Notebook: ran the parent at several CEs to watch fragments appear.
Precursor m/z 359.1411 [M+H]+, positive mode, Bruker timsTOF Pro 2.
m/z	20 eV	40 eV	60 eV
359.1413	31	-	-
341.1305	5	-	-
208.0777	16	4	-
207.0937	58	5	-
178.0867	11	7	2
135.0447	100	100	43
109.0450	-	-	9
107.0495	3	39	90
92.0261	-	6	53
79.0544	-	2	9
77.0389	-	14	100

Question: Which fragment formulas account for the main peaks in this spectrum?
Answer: 208.0777 C11H11FNO2+, 207.0937 C11H12FN2O+, 178.0867 C10H12NO2+, 107.0495 C7H7O+, 92.0261 C6H4O+, 77.0389 C6H5+
Question: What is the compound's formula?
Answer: C19H19FN2O4
Question: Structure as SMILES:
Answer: COc1cccc(C(=O)NCCNC(=O)C2Cc3cc(F)ccc3O2)c1
